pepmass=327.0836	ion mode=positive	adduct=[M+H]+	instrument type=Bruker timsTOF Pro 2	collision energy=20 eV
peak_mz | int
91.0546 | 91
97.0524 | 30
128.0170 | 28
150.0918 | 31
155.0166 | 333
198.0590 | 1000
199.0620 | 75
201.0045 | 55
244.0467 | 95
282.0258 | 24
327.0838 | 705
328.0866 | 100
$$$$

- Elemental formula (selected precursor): C14H19N2O3S2+
- Identify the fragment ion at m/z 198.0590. C9H12NO2S+
- Top-ranked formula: C14H18N2O3S2
- Sum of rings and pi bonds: 7
- What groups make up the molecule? sulfonamide, thioether, benzene ring
- Predicted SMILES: Cc1cc(CSCc2cccc(S(=O)(=O)N(C)C)c2)no1
